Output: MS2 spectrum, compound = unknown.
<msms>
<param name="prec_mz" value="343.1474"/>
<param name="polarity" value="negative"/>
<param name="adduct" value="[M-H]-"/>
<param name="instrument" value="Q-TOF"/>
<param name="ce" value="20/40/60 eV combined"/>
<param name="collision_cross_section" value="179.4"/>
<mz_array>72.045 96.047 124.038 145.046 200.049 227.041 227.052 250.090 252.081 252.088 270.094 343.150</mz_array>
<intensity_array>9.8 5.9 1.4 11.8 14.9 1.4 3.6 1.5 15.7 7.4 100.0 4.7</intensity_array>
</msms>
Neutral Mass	344.1536
Precursor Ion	C19H20FN2O3-
Formula	C19H21FN2O3
Groups	amide, alcohol, benzene ring, piperidine, aryl fluoride
Smiles	CNC(=O)CC1(O)CCCN(C(=O)c2ccc(F)c3ccccc23)C1
